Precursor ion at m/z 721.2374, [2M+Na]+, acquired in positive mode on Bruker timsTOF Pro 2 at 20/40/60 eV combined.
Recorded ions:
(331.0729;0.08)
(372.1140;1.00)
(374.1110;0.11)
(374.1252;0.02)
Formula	C20H19N3OS
Fragments	372.1140 C20H19N3NaOS+
